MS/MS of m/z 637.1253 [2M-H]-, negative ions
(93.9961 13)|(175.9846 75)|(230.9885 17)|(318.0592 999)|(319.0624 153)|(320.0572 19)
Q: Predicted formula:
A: C11H17N3O4S2
Q: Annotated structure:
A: CNS(=O)(=O)c1ccc(CNC(=O)N2CCOCC2)s1
Q: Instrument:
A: Bruker timsTOF Pro 2
Q: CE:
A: 40 eV
Q: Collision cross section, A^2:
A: 231.9
